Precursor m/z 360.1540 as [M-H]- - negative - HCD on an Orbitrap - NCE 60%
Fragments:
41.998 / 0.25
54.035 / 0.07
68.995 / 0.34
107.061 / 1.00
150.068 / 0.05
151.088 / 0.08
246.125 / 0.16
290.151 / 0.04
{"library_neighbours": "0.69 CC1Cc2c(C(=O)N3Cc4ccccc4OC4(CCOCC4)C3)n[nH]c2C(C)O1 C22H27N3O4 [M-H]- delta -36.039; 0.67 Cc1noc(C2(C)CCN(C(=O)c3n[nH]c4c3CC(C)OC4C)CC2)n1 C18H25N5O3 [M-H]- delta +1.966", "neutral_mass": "361.1613", "formula": "C16H22F3N3O3", "precursor_ion": "C16H21F3N3O3-", "diagnostic_ions": "41.998 = cyanate", "smiles": "CC1Cc2c(C(=O)NC3CCC(O)(C(F)(F)F)CC3)n[nH]c2C(C)O1"}
